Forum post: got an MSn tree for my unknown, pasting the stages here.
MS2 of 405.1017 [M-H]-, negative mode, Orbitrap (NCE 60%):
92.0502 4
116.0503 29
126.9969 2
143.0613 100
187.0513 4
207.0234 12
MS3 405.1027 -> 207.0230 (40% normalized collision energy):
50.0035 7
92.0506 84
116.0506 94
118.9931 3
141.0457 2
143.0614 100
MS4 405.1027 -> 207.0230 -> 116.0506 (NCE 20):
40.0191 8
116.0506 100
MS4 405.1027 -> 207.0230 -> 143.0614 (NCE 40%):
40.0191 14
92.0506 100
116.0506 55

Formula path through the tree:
C21H17N4O3S- -(C12H10N2O)-> C9H7N2O2S- -(O2S)-> C9H7N2-
Which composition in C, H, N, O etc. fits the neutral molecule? C21H18N4O3S. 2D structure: c1cc(OCc2ccncc2)ccc1NS(=O)(=O)c1cnn(-c2ccccc2)c1. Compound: 1-phenyl-N-{4-[(pyridin-4-yl)methoxy]phenyl}-1H-pyrazole-4-sulfonamide.
